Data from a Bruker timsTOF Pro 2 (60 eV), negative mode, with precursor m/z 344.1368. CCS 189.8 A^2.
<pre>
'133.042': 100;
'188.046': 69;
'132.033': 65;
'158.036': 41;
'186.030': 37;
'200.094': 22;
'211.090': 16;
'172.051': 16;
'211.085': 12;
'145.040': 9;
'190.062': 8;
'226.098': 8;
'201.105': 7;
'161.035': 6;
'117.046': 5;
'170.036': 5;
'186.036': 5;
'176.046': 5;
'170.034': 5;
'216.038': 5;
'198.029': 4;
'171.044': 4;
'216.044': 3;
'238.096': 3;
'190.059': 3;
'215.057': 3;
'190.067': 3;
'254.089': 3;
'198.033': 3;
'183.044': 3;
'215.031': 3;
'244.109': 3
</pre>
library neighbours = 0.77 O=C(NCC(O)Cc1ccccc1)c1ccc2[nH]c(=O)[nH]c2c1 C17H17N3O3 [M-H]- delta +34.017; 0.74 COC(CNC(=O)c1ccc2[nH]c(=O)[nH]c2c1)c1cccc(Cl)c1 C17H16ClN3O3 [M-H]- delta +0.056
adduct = [M-H]-
candidate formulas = C16H19N5O4 (+1.1 ppm), C12H24FNO9 (+1.6 ppm), C10H25Cl2N7O2 (-1.7 ppm), C12H25ClFN3O5 (-7.5 ppm); 55 CHNOPSFCl formulas within 10 ppm
formula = C16H19N5O4
groups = amide; benzene ring; imidazole
smiles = NC(=O)C(NC(=O)c1ccc2c(c1)[nH]c(=O)n2C1CCCC1)C(N)=O
